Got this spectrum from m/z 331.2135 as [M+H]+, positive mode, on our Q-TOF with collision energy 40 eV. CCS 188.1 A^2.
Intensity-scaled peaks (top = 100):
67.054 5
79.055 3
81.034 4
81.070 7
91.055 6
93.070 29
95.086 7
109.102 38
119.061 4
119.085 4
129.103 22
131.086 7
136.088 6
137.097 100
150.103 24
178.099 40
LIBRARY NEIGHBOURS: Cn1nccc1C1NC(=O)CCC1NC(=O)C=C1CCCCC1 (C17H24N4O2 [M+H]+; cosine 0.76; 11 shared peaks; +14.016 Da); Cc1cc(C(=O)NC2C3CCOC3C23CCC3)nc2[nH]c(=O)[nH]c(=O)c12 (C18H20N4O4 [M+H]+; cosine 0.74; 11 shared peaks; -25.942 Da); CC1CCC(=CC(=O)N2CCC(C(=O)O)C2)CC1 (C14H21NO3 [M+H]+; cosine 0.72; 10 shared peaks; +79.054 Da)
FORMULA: C18H26N4O2
FRAGMENTS: 178.099 C9H12N3O+, 137.097 C9H13O+, 109.102 C8H13+
SMILES: CC1CCC(=CC(=O)NC2CCC(=O)NC2c2ccnn2C)CC1
NAME: N-[(2R,3R)-2-(1-methyl-1H-pyrazol-5-yl)-6-oxopiperidin-3-yl]-2-(4-methylcyclohexylidene)acetamide
